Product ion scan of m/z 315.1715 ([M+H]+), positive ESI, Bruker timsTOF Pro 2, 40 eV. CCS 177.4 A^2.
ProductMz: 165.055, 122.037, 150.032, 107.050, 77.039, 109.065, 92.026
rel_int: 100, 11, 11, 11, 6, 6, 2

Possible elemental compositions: C18H22N2O3 (+3.8 ppm), C18H22F4 (-4.9 ppm), C14H26F3O2P (+6.3 ppm), C13H23ClN6O (+6.5 ppm), C11H19FN8O2 (+8.7 ppm); 36 CHNOPSFCl formulas within 10 ppm
Write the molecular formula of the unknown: C18H22N2O3
Top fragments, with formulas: 165.055 C9H9O3+; 122.037 C7H6O2+; 109.065 C7H9O+; 107.050 C7H7O+; 77.039 C6H5+
What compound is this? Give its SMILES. COc1ccc(OC)c(C(=O)N2CCC(n3cccc3)CC2)c1
